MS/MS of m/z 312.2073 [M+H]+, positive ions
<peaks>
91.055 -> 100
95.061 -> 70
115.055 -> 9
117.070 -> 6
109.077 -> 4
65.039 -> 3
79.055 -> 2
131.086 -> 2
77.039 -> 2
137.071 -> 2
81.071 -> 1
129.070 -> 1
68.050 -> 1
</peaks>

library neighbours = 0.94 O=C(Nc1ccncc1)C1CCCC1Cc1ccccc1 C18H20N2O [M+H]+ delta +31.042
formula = C19H25N3O
groups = amide; benzene ring; pyrazole
smiles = Cn1cc(CCC(=O)NCC2(Cc3ccccc3)CCC2)cn1
name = N-[(1-benzylcyclobutyl)methyl]-3-(1-methyl-1H-pyrazol-4-yl)propanamide
instrument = Bruker timsTOF Pro 2
collision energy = 60 eV
ccs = 179.4
